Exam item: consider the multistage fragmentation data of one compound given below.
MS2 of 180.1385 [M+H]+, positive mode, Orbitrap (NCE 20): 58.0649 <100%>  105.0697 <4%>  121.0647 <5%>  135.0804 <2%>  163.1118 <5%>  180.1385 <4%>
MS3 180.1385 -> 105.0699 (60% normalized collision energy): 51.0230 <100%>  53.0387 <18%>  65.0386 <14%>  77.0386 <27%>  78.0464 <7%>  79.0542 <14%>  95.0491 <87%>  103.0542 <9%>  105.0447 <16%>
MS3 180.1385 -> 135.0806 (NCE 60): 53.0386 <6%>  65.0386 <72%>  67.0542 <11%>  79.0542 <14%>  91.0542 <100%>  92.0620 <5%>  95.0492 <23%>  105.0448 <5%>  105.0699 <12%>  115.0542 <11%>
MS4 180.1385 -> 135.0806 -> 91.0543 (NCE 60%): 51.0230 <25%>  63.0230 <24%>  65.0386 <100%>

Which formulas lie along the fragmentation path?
C11H18NO+ -(C3H9NO)-> C8H9+
C11H18NO+ -(C2H7N)-> C9H11O+ -(C2H4O)-> C7H7+
Formula: C11H17NO
Smiles: c1ccc(C)c(OCC(C)N)c1C
Name: Mexiletine
